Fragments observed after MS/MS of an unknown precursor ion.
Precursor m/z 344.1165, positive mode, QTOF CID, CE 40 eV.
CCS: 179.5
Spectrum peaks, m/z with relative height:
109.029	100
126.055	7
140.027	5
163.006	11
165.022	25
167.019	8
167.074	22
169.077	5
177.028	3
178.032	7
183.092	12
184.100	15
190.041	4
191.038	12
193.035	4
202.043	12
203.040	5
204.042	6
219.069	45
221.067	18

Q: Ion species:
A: [M+H]+
Q: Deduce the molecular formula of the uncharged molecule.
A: C18H18ClN3O2
Q: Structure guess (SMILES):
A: Cc1ccoc1C(=O)NC1CCN(c2ccc(Cl)cc2C#N)CC1
